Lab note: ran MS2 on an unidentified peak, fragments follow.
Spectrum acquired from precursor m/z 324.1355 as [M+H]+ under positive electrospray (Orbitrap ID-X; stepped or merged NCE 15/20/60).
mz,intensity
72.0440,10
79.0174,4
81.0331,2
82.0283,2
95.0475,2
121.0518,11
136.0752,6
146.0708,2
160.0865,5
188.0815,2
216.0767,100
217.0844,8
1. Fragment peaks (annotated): 217.0844 C11H11N3O2+; 216.0767 C11H10N3O2+; 160.0865 C9H10N3+; 79.0174 C5H3O+
2. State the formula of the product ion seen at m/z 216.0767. C11H10N3O2+
3. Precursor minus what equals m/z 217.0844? C7H7O
4. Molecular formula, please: C18H17N3O3
5. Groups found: aniline nitrogen; nitrile; benzene ring; furan
6. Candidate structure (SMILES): Cc1ccccc1OCc1ccc(-c2nc(C#N)c(N(C)C)o2)o1
